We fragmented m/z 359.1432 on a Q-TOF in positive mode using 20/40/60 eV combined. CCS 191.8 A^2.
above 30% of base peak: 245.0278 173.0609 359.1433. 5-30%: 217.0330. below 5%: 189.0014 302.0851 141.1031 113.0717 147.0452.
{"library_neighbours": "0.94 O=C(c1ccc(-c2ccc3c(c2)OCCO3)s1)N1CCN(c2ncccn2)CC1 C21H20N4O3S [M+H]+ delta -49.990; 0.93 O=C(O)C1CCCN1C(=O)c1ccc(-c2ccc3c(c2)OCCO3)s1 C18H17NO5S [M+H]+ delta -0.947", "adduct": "[M+H]+", "candidate_formulas": "C19H22N2O3S (+2.3 ppm), C18H24ClFO4 (+3.4 ppm), C10H27N6O2PS2 (-4.3 ppm), C10H21F2N6O4P (+8.2 ppm), C16H24Cl2N4O (+9.0 ppm); 90 CHNOPSFCl formulas within 10 ppm", "formula": "C19H22N2O3S", "fragments": "245.0278 C13H9O3S+; 217.0330 C12H9O2S+; 189.0014 C10H5O2S+", "smiles": "CN1CCCN(C(=O)c2ccc(-c3ccc4c(c3)OCCO4)s2)CC1"}
